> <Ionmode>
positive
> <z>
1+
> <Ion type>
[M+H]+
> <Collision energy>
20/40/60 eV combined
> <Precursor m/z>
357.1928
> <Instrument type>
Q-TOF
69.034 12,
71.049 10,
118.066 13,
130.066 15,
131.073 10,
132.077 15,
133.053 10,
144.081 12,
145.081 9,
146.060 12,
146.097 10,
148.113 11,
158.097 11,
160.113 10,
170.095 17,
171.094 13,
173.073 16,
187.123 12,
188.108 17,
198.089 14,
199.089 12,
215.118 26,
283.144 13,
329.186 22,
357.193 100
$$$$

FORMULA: C19H24N4O3
GROUPS: amide; benzene ring
SMILES: CCOC1COCC1n1cc(C(=O)N2c3ccccc3CC2(C)C)nn1
NAME: 1-{1-[(3R,4S)-4-ethoxyoxolan-3-yl]-1H-1,2,3-triazole-4-carbonyl}-2,2-dimethyl-2,3-dihydro-1H-indole
